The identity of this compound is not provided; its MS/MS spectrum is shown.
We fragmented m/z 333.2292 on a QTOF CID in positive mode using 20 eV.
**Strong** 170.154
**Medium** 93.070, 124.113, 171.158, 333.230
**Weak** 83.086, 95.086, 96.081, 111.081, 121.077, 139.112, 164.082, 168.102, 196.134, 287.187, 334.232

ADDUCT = [M+H]+
FORMULA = C18H28N4O2
SMILES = CCOC1CC(N(C)C(=O)NC2CCc3cn[nH]c3C2)C12CCC2
NAME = 3-{3-ethoxyspiro[3.3]heptan-1-yl}-3-methyl-1-(4,5,6,7-tetrahydro-1H-indazol-6-yl)urea
